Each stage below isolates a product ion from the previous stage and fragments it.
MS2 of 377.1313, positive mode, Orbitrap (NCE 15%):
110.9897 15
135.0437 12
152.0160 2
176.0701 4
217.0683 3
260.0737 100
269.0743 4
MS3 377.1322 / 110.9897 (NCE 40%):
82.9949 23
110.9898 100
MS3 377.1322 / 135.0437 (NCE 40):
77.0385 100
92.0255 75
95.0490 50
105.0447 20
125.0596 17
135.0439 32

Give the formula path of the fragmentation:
C22H21N2O2S+, minus C17H18N2O gives C5H3OS+
Q: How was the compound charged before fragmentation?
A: [M+H]+
Q: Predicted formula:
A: C22H20N2O2S
Q: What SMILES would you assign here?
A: COc1ccc(C(CNC(=O)c2cccs2)c2c[nH]c3ccccc23)cc1
